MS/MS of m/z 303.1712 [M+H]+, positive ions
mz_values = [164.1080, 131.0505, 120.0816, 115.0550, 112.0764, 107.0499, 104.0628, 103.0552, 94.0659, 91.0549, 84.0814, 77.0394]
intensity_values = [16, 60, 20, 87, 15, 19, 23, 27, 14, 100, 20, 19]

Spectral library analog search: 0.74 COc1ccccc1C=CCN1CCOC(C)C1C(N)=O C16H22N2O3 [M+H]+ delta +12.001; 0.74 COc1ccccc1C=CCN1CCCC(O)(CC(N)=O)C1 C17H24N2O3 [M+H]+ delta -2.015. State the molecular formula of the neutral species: C17H22N2O3. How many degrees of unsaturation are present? 8. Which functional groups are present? amide; lactam; methoxy; benzene ring. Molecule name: N-[1-(3-methoxyphenyl)cyclopropyl]-1-methyl-2-oxopiperidine-4-carboxamide. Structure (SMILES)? COc1cccc(C2(NC(=O)C3CCN(C)C(=O)C3)CC2)c1. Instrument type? Bruker timsTOF Pro 2. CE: 60 eV. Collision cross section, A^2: 169.9.
